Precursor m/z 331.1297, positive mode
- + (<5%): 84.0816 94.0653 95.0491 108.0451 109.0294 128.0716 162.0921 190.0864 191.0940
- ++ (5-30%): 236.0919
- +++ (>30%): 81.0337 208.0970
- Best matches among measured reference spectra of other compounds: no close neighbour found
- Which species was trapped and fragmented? [M+H]+
- Chemical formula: C17H18N2O5
- Formula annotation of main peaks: 236.0919 C12H14NO4+; 208.0970 C11H14NO3+; 81.0337 C5H5O+
- Which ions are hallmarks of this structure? 84.0816 = tetrahydropyridinium (piperidine type)
- Degree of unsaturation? 10
- Give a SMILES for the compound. O=C(O)C1CCCN(C(=O)c2ccc(Cn3ccccc3=O)o2)C1
- Instrument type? Bruker timsTOF Pro 2
- Energy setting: 40 eV
- CCS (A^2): 171.0
